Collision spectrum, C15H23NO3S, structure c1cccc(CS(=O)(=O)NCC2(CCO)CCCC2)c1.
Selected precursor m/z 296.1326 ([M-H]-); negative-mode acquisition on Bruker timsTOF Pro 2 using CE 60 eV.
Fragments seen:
pic 91.9819 intensité 14 CH2NO2S-
pic 78.9763 intensité 3
pic 64.9707 intensité 100 HO2S-
pic 63.9626 intensité 97 O2S-
CCS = 169.7
